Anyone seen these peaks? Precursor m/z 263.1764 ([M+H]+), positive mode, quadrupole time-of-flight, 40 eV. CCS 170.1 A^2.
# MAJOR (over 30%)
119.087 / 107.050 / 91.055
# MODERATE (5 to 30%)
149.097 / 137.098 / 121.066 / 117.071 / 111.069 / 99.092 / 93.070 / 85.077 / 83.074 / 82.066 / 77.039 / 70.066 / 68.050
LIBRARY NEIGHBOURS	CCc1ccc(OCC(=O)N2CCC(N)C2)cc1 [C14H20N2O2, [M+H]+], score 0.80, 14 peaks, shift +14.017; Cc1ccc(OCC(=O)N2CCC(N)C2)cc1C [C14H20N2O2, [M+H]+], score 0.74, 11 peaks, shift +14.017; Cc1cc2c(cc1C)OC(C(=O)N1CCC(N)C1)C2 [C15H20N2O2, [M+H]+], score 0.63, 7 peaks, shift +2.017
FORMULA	C15H22N2O2
FRAGMENTS	149.097 C10H13O+; 121.066 C8H9O+; 119.087 C9H11+; 107.050 C7H7O+; 99.092 C5H11N2+; 91.055 C7H7+; 85.077 C4H9N2+; 82.066 C5H8N+
SMILES	CC(C)c1cccc(OCC(=O)N2CCC(N)C2)c1
